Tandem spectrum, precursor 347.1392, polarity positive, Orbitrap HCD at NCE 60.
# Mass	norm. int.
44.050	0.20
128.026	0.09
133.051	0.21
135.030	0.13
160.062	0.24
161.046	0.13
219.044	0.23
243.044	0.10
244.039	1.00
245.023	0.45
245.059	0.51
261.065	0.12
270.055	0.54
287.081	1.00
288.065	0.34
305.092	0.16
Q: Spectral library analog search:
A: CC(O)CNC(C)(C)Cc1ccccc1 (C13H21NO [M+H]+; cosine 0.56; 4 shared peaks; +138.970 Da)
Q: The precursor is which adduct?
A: [M+H]+
Q: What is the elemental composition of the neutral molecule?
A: C16H19ClN6O
Q: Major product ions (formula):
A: 305.092 C13H14ClN6O+; 288.065 C13H11ClN5O+; 287.081 C13H12ClN6+; 270.055 C13H9ClN5+; 244.039 C11H7ClN5+; 161.046 C7H5N4O+; 160.062 C7H6N5+; 44.050 C2H6N+
Q: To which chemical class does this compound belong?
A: Purines and purine derivatives
Q: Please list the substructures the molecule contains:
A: alcohol; aniline nitrogen; benzene ring; imidazole; pyrimidine; aryl chloride
Q: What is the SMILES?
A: CC(C)n1cnc2c(Nc3cccc(Cl)c3)nc(NCCO)nc21
